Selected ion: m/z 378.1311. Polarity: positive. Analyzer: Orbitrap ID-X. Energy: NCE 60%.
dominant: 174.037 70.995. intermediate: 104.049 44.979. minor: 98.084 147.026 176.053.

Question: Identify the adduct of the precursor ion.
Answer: [M+H]+
Question: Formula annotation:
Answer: C18H23N3O2S2
Question: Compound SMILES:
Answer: O=S(=O)(C1CC1)N1CCCN(Cc2csc(-c3ccccc3)n2)CC1
